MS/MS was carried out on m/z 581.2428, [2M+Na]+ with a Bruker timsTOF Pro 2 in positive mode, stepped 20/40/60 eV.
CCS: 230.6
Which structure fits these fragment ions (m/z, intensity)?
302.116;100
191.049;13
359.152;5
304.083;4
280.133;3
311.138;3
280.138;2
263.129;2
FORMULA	C15H18FNO3
FRAGMENTS	302.116 C15H18FNNaO3+
